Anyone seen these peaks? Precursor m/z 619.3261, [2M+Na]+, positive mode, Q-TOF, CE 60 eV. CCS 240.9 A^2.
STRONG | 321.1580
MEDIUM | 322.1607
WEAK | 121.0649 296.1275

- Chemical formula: C18H22N2O2
- Putative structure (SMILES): O=C(NCC1CCCO1)c1cc2ccccc2n1CC1CC1
- Can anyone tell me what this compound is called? 1-(cyclopropylmethyl)-N-[(oxolan-2-yl)methyl]-1H-indole-2-carboxamide
